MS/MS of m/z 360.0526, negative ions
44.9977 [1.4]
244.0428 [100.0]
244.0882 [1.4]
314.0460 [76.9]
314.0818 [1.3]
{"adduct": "[M+HCOO]-", "formula": "C14H12F3NO2S", "fragments": "314.0460 C14H11F3NO2S-", "neutral_losses": "CH2O2 (formic acid from the adduct) to 314.0460", "smiles": "O=C(NCC(O)(c1ccccc1)C(F)(F)F)c1ccsc1", "instrument": "Orbitrap ID-X", "collision_energy": "NCE 15"}
